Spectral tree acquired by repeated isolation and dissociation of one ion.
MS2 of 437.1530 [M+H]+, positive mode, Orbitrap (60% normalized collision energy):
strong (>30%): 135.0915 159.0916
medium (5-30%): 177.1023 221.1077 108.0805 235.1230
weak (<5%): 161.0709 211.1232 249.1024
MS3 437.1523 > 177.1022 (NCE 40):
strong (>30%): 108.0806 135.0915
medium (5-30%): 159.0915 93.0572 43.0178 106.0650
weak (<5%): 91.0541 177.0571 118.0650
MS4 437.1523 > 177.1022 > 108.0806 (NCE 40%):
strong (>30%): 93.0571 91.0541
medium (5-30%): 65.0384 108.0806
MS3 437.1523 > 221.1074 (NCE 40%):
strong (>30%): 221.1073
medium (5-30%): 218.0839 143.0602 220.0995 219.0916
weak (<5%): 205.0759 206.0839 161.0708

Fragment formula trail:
C24H25N2O4S+ -(C14H12O3S)-> C10H13N2O+ -(C3H3NO)-> C7H10N+
C24H25N2O4S+ -(C9H12O4S)-> C15H13N2+
Formula: C24H24N2O4S
Smiles: CC(=O)Nc1ccc(C)cc1N(CC(=O)c1ccccc1)S(=O)(=O)c1ccc(C)cc1
